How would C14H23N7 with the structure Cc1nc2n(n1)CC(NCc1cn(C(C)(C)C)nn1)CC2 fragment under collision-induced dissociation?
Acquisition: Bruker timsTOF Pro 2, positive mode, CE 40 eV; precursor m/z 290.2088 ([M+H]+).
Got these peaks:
strong (>30%): 110.0728 [C5H8N3+] 136.0874 [C7H10N3+]
medium (5-30%): 106.0657 109.0764 [C6H9N2+] 134.0718 [C7H8N3+] 153.1139 [C7H13N4+] 163.0981 [C8H11N4+] 165.1139 [C8H13N4+]
